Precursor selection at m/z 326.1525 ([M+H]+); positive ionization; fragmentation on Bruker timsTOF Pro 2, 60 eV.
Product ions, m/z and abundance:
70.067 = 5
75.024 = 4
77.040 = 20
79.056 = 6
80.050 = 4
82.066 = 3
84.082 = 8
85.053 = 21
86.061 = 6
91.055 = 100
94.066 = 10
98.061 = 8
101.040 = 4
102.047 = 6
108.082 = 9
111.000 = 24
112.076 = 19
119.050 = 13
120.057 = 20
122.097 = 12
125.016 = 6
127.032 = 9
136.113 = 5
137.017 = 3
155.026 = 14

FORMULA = C17H24ClNO3
SMILES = OC1CCCC1C1COCCN1CCOc1cccc(Cl)c1
